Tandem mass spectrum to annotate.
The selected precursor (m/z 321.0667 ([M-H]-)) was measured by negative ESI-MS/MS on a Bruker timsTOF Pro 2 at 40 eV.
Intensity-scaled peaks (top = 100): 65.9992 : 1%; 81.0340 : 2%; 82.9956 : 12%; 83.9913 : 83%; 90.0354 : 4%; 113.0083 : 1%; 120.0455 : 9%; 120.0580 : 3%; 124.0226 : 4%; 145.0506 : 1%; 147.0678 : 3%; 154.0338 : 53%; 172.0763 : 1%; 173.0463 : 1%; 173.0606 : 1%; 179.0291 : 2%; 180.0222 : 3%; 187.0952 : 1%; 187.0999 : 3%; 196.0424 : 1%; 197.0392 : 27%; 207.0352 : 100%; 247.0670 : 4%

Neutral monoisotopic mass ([M-H]-): 321.0667 + 1.0073 = 322.0740 Da
Accurate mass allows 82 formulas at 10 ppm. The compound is C13H14N4O4S (+1.2 ppm, 9 rings plus double bonds).
Fragments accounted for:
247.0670 C11H11N4OS-, loss of C2H2O3
207.0352 C8H7N4OS-, loss of C5H6O3
197.0392 C8H9N2O2S-, loss of C5H4N2O2
154.0338 C7H8NOS-, loss of C6H5N3O3
124.0226 C6H6NS-, loss of C7H7N3O4
83.9913 C3H2NS-, loss of C10H11N3O4
Each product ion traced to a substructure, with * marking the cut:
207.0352 *Cn1ccc(NC(=O)c2csc(*)n2)n1
197.0392 *NC(=O)c1csc(C2CCCO2)n1
154.0338 *c1csc(C2CCCO2)n1
83.9913 *c1csc(*)n1
These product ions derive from O=C(O)Cn1ccc(NC(=O)c2csc(C3CCCO3)n2)n1, molecular formula C13H14N4O4S.
Configuration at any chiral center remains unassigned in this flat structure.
